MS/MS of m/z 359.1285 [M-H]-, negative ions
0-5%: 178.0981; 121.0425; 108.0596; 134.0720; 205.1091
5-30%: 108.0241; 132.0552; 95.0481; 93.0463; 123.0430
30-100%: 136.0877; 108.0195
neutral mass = 360.1353
candidate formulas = C18H21ClN4O2 (+1.3 ppm), C13H22Cl2N8 (+3.7 ppm), C14H25N4O3PS (-7.6 ppm); 92 CHNOPSFCl formulas within 10 ppm
formula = C18H21ClN4O2
fragments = 136.0877 C7H10N3-; 132.0552 C7H6N3-; 108.0195 C4H2N3O-
smiles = C(=O)(c1ccc(C)c(Cl)c1)N1CCCC(c2n[nH]cc2NC(C)=O)C1
instrument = Bruker timsTOF Pro 2
collision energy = 60 eV
ccs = 185.6
